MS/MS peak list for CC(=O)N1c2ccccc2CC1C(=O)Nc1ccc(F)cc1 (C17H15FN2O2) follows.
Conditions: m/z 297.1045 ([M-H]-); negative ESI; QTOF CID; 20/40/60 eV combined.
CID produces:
strong (>30%): 110.0412 255.0940
medium (5-30%): 116.0509 297.1048
weak (<5%): 90.0348 144.0454 186.0565
